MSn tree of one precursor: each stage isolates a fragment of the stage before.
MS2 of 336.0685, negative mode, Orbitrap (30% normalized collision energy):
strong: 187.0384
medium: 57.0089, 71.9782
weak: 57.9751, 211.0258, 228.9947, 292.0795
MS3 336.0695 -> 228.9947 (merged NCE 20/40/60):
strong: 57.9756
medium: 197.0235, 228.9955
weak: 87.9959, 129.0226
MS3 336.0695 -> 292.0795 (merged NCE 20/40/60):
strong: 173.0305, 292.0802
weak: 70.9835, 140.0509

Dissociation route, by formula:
C14H15ClN5OS- -(C7H9N)-> C7H6ClN4OS-
Which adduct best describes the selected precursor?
[M-H]-
Empirical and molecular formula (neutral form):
C14H16ClN5OS
Compound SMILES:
Cc1nn(C)c(C(=O)NNC(=S)NCc2ccccc2)c1Cl
